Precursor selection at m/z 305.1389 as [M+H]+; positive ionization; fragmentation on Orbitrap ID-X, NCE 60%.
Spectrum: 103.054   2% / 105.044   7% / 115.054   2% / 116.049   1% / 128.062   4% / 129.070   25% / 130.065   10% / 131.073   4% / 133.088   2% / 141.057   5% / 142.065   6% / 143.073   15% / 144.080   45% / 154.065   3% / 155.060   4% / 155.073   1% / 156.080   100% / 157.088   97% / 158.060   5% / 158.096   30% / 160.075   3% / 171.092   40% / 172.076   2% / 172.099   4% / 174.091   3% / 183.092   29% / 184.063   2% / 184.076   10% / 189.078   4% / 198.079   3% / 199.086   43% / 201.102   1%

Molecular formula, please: C18H16N4O
Structure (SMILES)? Cc1ccc2nc(C)c(C(=O)NN=Cc3cccnc3)cc2c1
